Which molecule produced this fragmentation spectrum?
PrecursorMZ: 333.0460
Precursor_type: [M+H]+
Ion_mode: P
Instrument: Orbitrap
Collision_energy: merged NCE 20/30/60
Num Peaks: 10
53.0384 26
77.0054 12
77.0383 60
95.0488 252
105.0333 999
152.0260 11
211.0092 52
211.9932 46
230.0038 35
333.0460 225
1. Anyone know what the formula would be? C16H13ClN2O2S
2. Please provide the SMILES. O=C(c1ccccc1)N1CC(O)N(c2ccc(Cl)cc2)C1=S
